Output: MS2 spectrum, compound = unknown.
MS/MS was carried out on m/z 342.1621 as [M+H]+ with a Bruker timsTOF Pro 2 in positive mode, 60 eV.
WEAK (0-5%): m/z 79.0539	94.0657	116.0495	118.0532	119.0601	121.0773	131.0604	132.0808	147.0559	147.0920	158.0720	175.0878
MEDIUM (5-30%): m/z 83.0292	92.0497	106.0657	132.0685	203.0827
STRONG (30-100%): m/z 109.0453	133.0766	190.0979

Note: [M+H]+ assumed; M = 342.1621 - 1.0073 = 341.1548 Da.
formula_candidates=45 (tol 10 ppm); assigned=C19H20FN3O2; error=+2.5 ppm; rdbe=11
Formulas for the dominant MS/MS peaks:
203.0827 C11H11N2O2+, loss of C8H10FN
190.0979 C10H12N3O+, loss of C9H9FO
147.0920 C9H11N2+, loss of C10H10FNO2
132.0685 C8H8N2+, loss of C11H13FNO2
131.0604 C8H7N2+, loss of C11H14FNO2
119.0601 C7H7N2+, loss of C12H14FNO2
109.0453 C7H6F+, loss of C12H15N3O2; fluorobenzyl
106.0657 C7H8N+, loss of C12H13FN2O2
92.0497 C6H6N+, loss of C13H15FN2O2
Structural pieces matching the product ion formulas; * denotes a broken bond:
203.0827 *C(=O)c1ccc2c(c1)NC(=O)CCN2C
109.0453 *Cc1ccccc1F
Solution: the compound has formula C19H20FN3O2 and SMILES c1cccc(CN(C)C(=O)c2ccc3c(c2)NC(=O)CCN3C)c1F.
